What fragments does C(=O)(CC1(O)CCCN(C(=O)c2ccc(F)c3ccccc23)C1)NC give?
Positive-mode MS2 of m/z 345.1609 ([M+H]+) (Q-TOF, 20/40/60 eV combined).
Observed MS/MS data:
peak(173.040, 1.00) <C11H6FO+>
peak(145.045, 0.62) <C10H6F+>
peak(155.118, 0.18) <C8H15N2O+>
peak(345.161, 0.12) <C19H22FN2O3+>
peak(327.151, 0.10) <C19H20FN2O2+>
peak(96.081, 0.09) <C6H10N+>
peak(125.039, 0.05) <C10H5+>
